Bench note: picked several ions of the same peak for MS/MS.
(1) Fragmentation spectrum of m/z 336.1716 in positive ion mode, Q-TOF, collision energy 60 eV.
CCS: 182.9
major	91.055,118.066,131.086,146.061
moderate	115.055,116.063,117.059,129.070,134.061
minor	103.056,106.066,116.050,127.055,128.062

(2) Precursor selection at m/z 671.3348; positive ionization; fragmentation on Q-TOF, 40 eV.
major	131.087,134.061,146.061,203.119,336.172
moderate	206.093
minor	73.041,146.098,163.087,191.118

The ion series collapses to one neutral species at 335.1643 from 336.1716 as [M+H]+; 335.1638 from 671.3348 as [2M+H]+.
What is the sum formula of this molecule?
C20H21N3O2
Determine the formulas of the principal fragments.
from the [2M+H]+ precursor, 336.172 C20H22N3O2+, 203.119 C12H15N2O+, 146.061 C9H8NO+, 134.061 C8H8NO+, 131.087 C10H11+
Can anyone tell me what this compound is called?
3-[(2-oxo-2,3-dihydro-1H-indol-5-yl)methyl]-1-[(1R)-1,2,3,4-tetrahydronaphthalen-1-yl]urea
What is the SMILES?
O=C1Cc2cc(CNC(=O)NC3CCCc4ccccc43)ccc2N1
